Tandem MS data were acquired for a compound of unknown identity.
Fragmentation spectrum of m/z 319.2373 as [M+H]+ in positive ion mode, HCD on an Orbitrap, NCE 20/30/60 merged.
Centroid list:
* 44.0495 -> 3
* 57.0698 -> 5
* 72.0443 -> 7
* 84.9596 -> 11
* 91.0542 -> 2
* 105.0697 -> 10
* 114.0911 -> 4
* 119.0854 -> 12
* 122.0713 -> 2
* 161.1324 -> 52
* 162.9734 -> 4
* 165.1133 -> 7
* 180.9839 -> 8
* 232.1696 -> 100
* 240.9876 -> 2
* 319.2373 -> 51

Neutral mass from [M+H]+: 319.2373 - 1.0073 = 318.2300 Da.
How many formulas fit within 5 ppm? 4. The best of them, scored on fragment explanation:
C14H31ClN6 +0.5 ppm, 47%
C19H30N2O2 -2.2 ppm, 86%
C12H27FN8O +2.6 ppm, 52%
C12H30N8S -4.4 ppm, 4%
Fragments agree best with C19H30N2O2, which has 6 rings plus double bonds and a -2.2 ppm error.
Proposed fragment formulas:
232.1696 C15H22NO+, loss of morpholine (C4H9NO)
161.1324 C12H17+, loss of C7H14N2O2
119.0854 C9H11+, loss of C10H20N2O2
114.0911 C6H12NO+, loss of C13H19NO
105.0697 C8H9+, loss of C11H22N2O2
72.0443 C3H6NO+, loss of C16H25NO
57.0698 C4H9+, loss of C15H22N2O2; butyl cation
Fragment-to-structure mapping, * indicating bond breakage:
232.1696 *CCNC(=O)C(C)c1ccc(CC(C)C)cc1
161.1324 *C(C)c1ccc(CC(C)C)cc1
114.0911 *CCN1CCOCC1
105.0697 *c1ccc(C(*)C)cc1
Result: 2-[4-(2-methylpropyl)phenyl]-N-[2-(morpholin-4-yl)ethyl]propanamide | C19H30N2O2 | CC(C)Cc1ccc(C(C)C(=O)NCCN2CCOCC2)cc1
